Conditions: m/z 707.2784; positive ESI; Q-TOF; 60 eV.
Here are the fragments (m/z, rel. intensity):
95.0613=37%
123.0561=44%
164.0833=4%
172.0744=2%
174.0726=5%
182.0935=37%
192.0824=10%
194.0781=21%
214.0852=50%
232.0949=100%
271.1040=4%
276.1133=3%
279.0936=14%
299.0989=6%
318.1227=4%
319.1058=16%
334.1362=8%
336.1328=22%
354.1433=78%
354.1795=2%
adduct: [2M+H]+
formula: C17H18F3N3O2
smiles: Cc1cc(CC(=O)N2CC(O)CC2c2ccccc2C(F)(F)F)n[nH]1
